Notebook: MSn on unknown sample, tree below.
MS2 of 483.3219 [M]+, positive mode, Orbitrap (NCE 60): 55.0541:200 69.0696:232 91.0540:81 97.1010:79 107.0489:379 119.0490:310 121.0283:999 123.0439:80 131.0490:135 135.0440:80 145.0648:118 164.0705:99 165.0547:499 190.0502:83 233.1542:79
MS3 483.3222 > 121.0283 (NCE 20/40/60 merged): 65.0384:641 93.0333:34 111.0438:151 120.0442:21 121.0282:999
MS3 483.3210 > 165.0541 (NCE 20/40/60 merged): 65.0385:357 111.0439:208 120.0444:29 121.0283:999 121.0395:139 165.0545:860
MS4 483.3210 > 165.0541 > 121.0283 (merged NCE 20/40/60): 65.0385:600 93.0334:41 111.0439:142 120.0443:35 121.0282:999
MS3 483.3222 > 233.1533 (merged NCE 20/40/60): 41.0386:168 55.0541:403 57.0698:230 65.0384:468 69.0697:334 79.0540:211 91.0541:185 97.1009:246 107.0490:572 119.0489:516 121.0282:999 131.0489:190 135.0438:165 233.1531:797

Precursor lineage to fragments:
C29H43N2O4+ -(C22H38N2O2)-> C7H5O2+
C29H43N2O4+ -(C14H22N2O2)-> C15H21O2+
Provide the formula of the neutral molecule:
C29H43N2O4+
Connectivity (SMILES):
C(=O)(Nc1ccc(C(=O)OCC[N+](C)(CC)CC)cc1)c1ccccc1OCCCCCCCC
What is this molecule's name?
Otilonium
